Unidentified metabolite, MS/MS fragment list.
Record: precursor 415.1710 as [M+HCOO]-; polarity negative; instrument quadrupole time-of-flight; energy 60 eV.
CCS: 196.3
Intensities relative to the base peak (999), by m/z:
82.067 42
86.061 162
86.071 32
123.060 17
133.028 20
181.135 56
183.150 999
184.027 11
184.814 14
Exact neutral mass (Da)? 370.1726
Report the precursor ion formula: C19H28FN2O5S-
What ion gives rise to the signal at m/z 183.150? C10H19N2O-
Suggest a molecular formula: C18H27FN2O3S
Tentative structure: O=S(=O)(Cc1ccc(C)cc1F)N1CCCC(CNC(=O)C(C)C)C1
Name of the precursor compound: N-({1-[(2-fluoro-4-methylphenyl)methanesulfonyl]piperidin-3-yl}methyl)-2-methylpropanamide
